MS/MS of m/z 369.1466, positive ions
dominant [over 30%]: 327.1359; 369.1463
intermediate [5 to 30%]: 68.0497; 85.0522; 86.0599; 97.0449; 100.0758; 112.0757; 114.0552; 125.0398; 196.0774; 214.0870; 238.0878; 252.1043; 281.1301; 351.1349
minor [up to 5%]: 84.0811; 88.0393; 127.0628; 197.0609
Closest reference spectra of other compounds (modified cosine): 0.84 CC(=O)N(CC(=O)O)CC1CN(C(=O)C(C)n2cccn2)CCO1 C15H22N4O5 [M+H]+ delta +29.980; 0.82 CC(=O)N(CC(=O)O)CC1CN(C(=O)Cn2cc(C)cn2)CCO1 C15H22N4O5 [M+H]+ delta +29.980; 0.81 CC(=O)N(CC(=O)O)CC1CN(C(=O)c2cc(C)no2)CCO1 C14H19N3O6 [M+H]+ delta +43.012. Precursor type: [M+H]+. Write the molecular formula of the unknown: C17H21FN2O6. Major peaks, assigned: 327.1359 C15H20FN2O5+; 281.1301 C14H18FN2O3+; 114.0552 C5H8NO2+. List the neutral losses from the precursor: C2H2O (ketene) to 327.1359. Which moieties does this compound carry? carboxylic acid, amide, benzene ring, morpholine, aryl fluoride. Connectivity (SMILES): CC(=O)N(CC(=O)O)CC1CN(C(=O)COc2ccccc2F)CCO1. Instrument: Bruker timsTOF Pro 2. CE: 20/40/60 eV combined. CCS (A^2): 181.1.
